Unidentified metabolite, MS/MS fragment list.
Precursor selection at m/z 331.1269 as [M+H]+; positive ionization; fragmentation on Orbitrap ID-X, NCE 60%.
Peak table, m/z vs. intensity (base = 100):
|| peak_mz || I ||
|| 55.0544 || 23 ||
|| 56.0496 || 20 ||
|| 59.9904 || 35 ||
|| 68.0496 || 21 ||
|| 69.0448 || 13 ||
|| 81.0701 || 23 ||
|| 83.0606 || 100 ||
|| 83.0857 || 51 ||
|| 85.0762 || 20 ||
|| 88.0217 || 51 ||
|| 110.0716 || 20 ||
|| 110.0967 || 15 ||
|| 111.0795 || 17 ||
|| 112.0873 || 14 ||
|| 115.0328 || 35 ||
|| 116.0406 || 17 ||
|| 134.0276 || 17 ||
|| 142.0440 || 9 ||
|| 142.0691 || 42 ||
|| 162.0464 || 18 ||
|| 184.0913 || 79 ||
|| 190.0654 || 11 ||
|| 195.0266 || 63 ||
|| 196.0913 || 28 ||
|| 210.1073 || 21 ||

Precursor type [M+H]+; M(neutral) = 331.1269 - 1.0073 = 330.1196 Da.
34 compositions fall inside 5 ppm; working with C13H22N4O2S2 (+3.7 ppm; RDBE 5).
Here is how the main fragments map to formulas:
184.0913 C8H14N3S+, loss of C5H9NO2S
88.0217 C3H6NS+, loss of C10H17N3O2S
83.0857 C6H11+, loss of C7H12N4O2S2
83.0606 C4H7N2+, loss of C9H16N2O2S2
59.9904 CH2NS+, loss of C12H21N3O2S
Taken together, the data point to CS(=O)(=O)N1CCN(c2nc(C3CCCCC3)ns2)CC1 (C13H22N4O2S2).
